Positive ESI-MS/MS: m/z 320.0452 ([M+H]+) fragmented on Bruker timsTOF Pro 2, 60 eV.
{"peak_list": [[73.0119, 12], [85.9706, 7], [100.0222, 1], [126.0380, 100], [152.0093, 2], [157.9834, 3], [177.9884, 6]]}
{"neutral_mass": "319.0373", "precursor_ion": "C10H12F2N5OS2+", "fragments": "177.9884 C4H2F2N3OS+", "formula": "C10H11F2N5OS2", "rdbe": "7", "groups": "urea, thiazole", "smiles": "s1c(NC(=O)NC(C)c2nc(C)cs2)nnc1C(F)F"}
